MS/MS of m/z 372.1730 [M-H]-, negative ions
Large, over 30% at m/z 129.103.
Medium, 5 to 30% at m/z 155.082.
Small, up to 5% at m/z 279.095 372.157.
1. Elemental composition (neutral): C20H24FN3O3
2. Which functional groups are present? amide; urea; benzene ring; aryl fluoride
3. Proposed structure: CCCNC(=O)C(C)NC(=O)NCc1cccc(Oc2ccccc2F)c1
4. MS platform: Orbitrap ID-X
5. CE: NCE 20
